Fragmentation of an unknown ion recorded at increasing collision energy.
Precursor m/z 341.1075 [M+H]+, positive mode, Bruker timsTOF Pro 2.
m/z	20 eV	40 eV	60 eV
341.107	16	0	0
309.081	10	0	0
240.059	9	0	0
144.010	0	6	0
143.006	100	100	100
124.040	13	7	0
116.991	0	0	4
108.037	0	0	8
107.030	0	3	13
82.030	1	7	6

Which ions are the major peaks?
309.081 C15H15ClFN2O2+, 143.006 C7H5ClF+, 107.030 C7H4F+
Determine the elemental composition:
C16H18ClFN2O3
Report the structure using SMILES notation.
COCCN(Cc1ccc(F)cc1Cl)C(=O)c1c(C)noc1C
